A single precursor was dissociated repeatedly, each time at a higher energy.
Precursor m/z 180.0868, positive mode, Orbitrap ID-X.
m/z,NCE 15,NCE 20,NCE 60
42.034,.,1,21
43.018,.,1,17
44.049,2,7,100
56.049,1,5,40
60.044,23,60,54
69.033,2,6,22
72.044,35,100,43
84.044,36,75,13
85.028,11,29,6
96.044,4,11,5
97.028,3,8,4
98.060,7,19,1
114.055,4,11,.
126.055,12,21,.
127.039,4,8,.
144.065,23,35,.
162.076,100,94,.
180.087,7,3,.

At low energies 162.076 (C6H12NO4+) dominates the spectrum; 44.049 (C2H6N+) does so at high energies.
1. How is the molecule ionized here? [M+H]+
2. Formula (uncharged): C6H13NO5
3. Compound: (2R,3R,4S,5R)-2-amino-3,4,5,6-tetrahydroxyhexanal
4. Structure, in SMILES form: NC(C=O)C(O)C(O)C(O)CO
